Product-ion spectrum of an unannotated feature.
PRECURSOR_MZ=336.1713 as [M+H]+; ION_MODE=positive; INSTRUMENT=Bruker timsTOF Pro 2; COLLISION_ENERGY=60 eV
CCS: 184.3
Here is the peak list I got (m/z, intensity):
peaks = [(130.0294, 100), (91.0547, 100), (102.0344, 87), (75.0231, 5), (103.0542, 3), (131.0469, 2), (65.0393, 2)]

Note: [M+H]+ assumed; M = 336.1713 - 1.0073 = 335.1640 Da.
The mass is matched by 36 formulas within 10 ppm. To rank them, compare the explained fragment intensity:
C13H21N9S -0.1 ppm, 100%
C20H21N3O2 +1.9 ppm, 100%
C15H22ClN7 +4.5 ppm, 100%
C15H19F2N7 -8.9 ppm, 100%
C16H17N9 +9.9 ppm, 100%
Coverage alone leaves C20H21N3O2 and C16H17N9 tied. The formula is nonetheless C20H21N3O2 (+1.9 ppm, RDBE 12).
Candidate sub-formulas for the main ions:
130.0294 C8H4NO+, loss of C12H18N2O
102.0344 C7H4N+, loss of C13H18N2O2
91.0547 C7H7+, loss of C13H15N3O2; benzyl/tropylium
75.0231 C6H3+, loss of C14H19N3O2
It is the C20H21N3O2 compound drawn as CC(CCc1ccccc1)NC(=O)CNC(=O)c1ccc(C#N)cc1.
Spatial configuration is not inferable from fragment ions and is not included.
